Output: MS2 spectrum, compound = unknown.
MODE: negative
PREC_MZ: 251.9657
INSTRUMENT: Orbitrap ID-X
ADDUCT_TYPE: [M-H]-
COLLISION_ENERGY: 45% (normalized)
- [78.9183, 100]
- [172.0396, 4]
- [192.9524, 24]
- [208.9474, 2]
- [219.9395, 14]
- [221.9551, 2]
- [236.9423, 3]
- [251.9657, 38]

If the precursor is [M-H]-, then M = 251.9657 + 1.0073 = 252.9730 Da.
The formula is C10H8BrNO2 (-3.4 ppm, RDBE 7).
Breaking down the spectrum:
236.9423 C9H4BrNO2-, loss of a methyl radical (CH3)
219.9395 C9H3BrNO-, loss of methanol (CH4O)
192.9524 C8H4BrN-, loss of C2H3O2
172.0396 C10H6NO2-, loss of hydrogen bromide (BrH)
78.9183 Br-, loss of C10H7NO2; bromide
Structural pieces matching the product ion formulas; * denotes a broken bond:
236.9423 *OC(=O)c1c[nH]c2ccc(Br)cc12
219.9395 *C(=O)c1c[nH]c2ccc(Br)cc12
192.9524 *c1c[nH]c2ccc(Br)cc12
172.0396 *c1ccc2[nH]cc(C(=O)OC)c2c1
Which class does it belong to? Organoheterocyclic compounds > Indoles and derivatives
What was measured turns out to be c1c(Br)ccc2[nH]cc(C(=O)OC)c12, i.e. C10H8BrNO2.
